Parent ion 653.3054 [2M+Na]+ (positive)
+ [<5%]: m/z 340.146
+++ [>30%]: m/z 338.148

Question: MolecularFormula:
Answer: C17H21N3O3
Question: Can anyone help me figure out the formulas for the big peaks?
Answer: 338.148 C17H21N3NaO3+
Question: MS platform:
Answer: Bruker timsTOF Pro 2
Question: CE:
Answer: 20/40/60 eV combined
Question: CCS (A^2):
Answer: 250.5
